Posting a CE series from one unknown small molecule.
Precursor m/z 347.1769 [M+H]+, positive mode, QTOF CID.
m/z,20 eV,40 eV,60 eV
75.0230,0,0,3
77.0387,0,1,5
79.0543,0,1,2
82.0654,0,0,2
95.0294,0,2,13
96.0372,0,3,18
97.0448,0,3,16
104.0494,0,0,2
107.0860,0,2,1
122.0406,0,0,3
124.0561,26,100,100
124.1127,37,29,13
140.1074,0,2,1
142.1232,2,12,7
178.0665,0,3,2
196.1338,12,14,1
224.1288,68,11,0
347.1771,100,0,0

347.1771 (C19H24FN2O3+) dominates at low energy and 124.0561 (C7H7FN+) at high energy.
Major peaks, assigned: 224.1288 C12H18NO3+; 142.1232 C8H16NO+; 124.1127 C8H14N+; 124.0561 C7H7FN+; 97.0448 C6H6F+; 96.0372 C6H5F+; 95.0294 C6H4F+. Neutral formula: C19H23FN2O3. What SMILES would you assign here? C1CC(C2(O)CC2)CCN1C(=O)C1CC(=O)N(c2ccc(F)cc2)C1.
